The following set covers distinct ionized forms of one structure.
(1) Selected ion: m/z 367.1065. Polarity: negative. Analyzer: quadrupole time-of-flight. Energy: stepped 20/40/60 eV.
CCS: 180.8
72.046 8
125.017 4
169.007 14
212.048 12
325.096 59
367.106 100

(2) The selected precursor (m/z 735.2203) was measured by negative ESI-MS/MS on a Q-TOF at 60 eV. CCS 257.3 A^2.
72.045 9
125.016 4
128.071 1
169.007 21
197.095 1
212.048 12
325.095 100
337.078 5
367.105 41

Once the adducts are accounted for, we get 368.1138 from 367.1065 as [M-H]-; 368.1138 from 735.2203 as [2M-H]-.
1. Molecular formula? C17H21ClN2O5
2. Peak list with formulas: from the [M-H]- precursor, 325.096 C15H18ClN2O4-; 212.048 C10H11ClNO2-; 125.017 C7H6Cl-; 72.046 C3H6NO-
3. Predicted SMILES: C(C1CN(C(=O)c2cccc(Cl)c2C)CCO1)N(CC(=O)O)C(C)=O
